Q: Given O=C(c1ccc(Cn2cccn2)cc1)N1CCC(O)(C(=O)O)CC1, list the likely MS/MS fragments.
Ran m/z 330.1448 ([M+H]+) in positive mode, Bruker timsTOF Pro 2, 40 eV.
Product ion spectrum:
77.038 3 C6H5+
91.055 100 C7H7+
105.031 4
105.068 5
119.044 4
119.050 10 C8H7O+
119.085 4
126.056 16 C6H8NO2+
146.097 3 C10H12N+
157.077 28 C10H9N2+
185.070 15 C11H9N2O+
188.107 8 C12H14NO+
199.099 5
226.078 3
226.088 6 C14H12NO2+
234.114 18 C13H16NO3+
244.097 6 C14H14NO3+
249.039 3
262.107 6 C14H16NO4+
263.110 4
